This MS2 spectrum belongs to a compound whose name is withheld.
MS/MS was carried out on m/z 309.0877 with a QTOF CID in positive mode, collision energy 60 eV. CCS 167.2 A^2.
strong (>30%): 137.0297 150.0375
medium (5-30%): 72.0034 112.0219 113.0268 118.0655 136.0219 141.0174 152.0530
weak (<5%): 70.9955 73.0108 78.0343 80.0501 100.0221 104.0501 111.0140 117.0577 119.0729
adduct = [M+H]+
neutral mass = 308.0795
fragments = 150.0375 C8H8NS+; 137.0297 C7H7NS+; 112.0219 C5H6NS+
formula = C15H14F2N2OS
groups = amide; benzene ring; thiazole; aryl fluoride
name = N-[cyclopropyl(4-methyl-1,3-thiazol-2-yl)methyl]-2,3-difluorobenzamide
smiles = c1cc(F)c(F)c(C(=O)NC(c2nc(C)cs2)C2CC2)c1
